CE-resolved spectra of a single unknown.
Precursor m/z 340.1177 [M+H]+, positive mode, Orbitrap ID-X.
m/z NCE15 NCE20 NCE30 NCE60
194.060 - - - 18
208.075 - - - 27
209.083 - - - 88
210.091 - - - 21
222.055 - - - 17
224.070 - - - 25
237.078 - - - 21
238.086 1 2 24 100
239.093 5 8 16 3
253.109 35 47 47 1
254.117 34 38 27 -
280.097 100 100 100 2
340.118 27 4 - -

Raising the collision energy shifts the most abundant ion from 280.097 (C17H14NO3+) to 238.086 (C15H12NO2+).
- What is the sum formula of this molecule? C19H17NO5
- State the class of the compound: Phenol ethers / Anisoles
- Which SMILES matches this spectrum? COc1ccc(-c2noc(CC(=O)O)c2-c2ccc(OC)cc2)cc1
- What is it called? mofezolac
